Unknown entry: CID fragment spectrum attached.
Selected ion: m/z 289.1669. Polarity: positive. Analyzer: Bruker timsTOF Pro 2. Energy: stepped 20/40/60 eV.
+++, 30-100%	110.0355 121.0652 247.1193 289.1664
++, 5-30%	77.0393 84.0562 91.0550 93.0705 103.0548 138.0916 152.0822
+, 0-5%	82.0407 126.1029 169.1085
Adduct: [M+H]+
Formula: C15H20N4O2
Smiles: CC(C)n1cc(NC(=O)NCCc2ccc(O)cc2)cn1
